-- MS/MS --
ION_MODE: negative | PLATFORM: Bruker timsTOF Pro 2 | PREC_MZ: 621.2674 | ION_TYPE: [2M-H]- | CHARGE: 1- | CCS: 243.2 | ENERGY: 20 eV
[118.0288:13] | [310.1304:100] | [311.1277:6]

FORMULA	C16H17N5O2
GROUPS	amide, nitrile, benzene ring, piperidine
SMILES	N#Cc1ccccc1OCC(=O)N1CCCCC1c1nc[nH]n1
